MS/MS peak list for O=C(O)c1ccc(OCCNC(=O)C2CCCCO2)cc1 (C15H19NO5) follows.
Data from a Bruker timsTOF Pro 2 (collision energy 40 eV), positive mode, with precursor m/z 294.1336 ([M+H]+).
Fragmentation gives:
ProductMz  Abund
67.0546  154
72.0446  120
85.0650  999
156.1022  129
